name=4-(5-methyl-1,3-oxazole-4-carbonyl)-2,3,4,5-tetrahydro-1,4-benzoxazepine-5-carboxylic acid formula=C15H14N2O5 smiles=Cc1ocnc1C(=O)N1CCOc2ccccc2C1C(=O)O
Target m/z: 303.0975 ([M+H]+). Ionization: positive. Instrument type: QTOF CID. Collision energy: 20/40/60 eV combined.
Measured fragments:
109.040   29 C5H5N2O+; 110.025   83 C5H4NO2+; 133.029   3 C8H5O2+; 148.077   15 C9H10NO+; 153.067   81 C7H9N2O2+; 257.093   100 C14H13N2O3+
CCS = 162.6
